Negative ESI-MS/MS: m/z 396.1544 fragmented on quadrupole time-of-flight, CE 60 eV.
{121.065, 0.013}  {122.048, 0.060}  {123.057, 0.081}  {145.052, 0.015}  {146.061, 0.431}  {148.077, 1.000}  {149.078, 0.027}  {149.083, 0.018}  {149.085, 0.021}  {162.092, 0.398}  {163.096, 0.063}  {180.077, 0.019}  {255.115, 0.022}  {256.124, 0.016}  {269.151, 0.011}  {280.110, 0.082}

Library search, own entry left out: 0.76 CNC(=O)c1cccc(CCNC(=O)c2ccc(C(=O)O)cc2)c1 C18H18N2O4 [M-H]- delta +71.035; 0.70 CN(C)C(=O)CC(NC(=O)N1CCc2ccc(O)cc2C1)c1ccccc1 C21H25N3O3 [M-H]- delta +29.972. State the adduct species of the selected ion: [M-H]-. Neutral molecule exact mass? 397.1613. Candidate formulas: C19H22F3N3O3 (+0.9 ppm), C16H23F4N3O4 (-2.0 ppm), C14H26ClF2N7S (-2.6 ppm), C19H28NO6P (-9.4 ppm); 110 CHNOPSFCl formulas within 10 ppm. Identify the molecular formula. C19H22F3N3O3. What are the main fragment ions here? 162.092 C10H12NO-, 123.057 C6H7N2O-, 122.048 C6H6N2O-. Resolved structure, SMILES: n1c(C)c(C)[nH]c(=O)c1C(=O)N(C)Cc1cc(C)c(OCC(F)(F)F)c(C)c1.
